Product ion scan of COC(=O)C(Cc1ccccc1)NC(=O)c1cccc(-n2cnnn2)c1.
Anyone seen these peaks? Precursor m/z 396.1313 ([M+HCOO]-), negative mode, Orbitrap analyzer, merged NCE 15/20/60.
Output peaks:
ABUNDANT, 30-100%: 350.1235, 116.0371, 117.0448
LESS ABUNDANT, 5-30%: 318.0972, 290.0929, 155.0478, 119.0240, 170.0349
